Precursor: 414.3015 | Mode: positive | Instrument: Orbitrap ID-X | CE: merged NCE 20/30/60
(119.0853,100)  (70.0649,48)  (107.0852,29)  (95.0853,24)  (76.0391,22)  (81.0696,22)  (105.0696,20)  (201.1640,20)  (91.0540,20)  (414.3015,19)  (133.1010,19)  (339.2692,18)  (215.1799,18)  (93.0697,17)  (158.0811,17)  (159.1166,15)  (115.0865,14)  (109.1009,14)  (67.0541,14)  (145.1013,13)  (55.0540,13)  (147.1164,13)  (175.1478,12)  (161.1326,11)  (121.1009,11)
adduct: [M+H-2H2O]+
formula: C26H43NO5
fragments: 119.0853 C9H11+; 107.0852 C8H11+; 95.0853 C7H11+; 76.0391 C2H6NO2+; 70.0649 C4H8N+
class: Bile acids, alcohols and derivatives
np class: Terpenoids / Steroids / Cholane steroids
smiles: CC(CCC(=O)NCC(=O)O)C1CCC2C3C(O)CC4CC(O)CCC4(C)C3CCC12C
reported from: Homo sapiens
